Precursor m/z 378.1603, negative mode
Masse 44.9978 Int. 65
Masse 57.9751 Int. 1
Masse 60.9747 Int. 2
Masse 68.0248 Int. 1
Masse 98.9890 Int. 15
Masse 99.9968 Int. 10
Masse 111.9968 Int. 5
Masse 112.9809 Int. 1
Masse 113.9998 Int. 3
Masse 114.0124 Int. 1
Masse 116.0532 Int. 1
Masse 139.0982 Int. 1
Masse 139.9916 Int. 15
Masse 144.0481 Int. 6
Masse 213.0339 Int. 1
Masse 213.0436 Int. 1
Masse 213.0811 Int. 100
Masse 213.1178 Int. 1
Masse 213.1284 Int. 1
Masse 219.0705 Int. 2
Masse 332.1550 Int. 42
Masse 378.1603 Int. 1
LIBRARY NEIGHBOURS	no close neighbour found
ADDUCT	[M+HCOO]-
FORMULA	C16H23N5OS
SMILES	Cc1ccc(CNn2cnnc2SCC(=O)NC(C)(C)C)cc1
INSTRUMENT	Orbitrap ID-X
COLLISION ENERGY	stepped or merged NCE 15/20/60
